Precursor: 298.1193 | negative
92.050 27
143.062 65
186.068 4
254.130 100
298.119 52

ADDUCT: [M-H]-
CANDIDATE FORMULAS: C16H17N3O3 (-1.4 ppm), C11H17F4N3O2 (+3.0 ppm), C11H26ClN3S2 (+3.0 ppm), C10H19F2N3O5 (-9.0 ppm); 31 CHNOPSFCl formulas within 10 ppm
FORMULA: C16H17N3O3
SMILES: OC(=O)C1CCCN(C(=O)c2cncn2-c2ccccc2)C1
INSTRUMENT: Bruker timsTOF Pro 2
COLLISION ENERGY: stepped 20/40/60 eV
CCS: 178.1
